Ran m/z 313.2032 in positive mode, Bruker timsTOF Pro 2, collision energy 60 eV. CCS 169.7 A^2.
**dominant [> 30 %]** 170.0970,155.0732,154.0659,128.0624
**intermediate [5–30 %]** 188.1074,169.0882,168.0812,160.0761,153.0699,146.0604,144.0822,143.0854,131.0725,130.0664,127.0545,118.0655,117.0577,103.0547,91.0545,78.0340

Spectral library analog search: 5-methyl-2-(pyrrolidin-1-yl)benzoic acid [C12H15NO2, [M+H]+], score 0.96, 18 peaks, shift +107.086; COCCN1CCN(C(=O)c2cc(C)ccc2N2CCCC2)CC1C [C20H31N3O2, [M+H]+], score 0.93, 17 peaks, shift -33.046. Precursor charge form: [M+H]+. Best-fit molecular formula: C18H24N4O. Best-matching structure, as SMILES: Cc1ccc(N2CCCC2)c(C(=O)N(C)Cc2nccn2C)c1. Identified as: N,5-dimethyl-N-[(1-methyl-1H-imidazol-2-yl)methyl]-2-(pyrrolidin-1-yl)benzamide.
